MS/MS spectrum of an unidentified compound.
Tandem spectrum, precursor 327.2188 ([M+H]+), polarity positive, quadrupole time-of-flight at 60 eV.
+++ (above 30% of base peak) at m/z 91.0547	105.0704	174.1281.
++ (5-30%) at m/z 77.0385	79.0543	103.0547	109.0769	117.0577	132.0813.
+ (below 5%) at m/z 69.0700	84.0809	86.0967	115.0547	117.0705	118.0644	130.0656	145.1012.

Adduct [M+H]+ -> M = 327.2188 - 1.0073 = 326.2115 Da
Of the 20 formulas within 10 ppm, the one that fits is C19H26N4O (+2.6 ppm, RDBE 9).
My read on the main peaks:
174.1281 C12H16N+, loss of C7H11N3O
132.0813 C9H10N+, loss of C10H17N3O
105.0704 C8H9+, loss of C11H18N4O
91.0547 C7H7+, loss of C12H20N4O; benzyl/tropylium
79.0543 C6H7+, loss of C13H20N4O
Parts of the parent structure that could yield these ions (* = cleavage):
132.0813 *CCNC(*)c1ccccc1
91.0547 *C(*)c1ccccc1
79.0543 *c1ccccc1
Answer: C19H26N4O, Cc1cnn(CCNC(C(=O)N2CCCCC2)c2ccccc2)c1
